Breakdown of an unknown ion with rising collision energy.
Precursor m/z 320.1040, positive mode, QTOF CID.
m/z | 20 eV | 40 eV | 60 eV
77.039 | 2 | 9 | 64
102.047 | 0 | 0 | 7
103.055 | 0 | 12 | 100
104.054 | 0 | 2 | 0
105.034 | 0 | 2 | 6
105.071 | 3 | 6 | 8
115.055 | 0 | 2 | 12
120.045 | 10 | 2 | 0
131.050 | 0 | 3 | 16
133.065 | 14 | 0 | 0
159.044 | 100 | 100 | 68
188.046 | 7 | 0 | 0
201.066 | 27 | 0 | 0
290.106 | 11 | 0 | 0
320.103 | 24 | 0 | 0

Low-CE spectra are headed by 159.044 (C10H7O2+); high-CE spectra are headed by 103.055 (C8H7+).
adduct	[M+H]+
formula	C18H13N3O3
smiles	Cc1c(C(=O)Nc2nonc2-c2ccccc2)oc2ccccc12
name	3-methyl-N-(4-phenyl-1,2,5-oxadiazol-3-yl)-1-benzofuran-2-carboxamide
